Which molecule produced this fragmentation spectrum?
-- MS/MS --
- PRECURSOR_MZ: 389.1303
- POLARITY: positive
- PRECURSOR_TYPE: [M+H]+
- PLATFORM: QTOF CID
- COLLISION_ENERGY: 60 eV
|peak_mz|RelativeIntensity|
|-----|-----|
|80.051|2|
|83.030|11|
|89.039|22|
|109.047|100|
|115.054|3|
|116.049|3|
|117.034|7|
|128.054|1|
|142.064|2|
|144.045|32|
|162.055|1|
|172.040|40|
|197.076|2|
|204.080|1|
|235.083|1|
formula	C23H17FN2O3
groups	amide, benzene ring, pyridine, aryl fluoride
smiles	O=C(Nc1cccc(OCc2cccc(F)c2)c1)c1c[nH]c(=O)c2ccccc12
